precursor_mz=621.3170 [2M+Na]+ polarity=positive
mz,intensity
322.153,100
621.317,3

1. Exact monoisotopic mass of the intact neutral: 299.1634
2. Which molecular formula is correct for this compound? C17H21N3O2
3. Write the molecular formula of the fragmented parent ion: C34H42N6NaO4+
4. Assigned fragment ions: 322.153 C17H21N3NaO2+
5. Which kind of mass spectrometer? Bruker timsTOF Pro 2
6. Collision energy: 20 eV
7. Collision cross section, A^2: 242.4
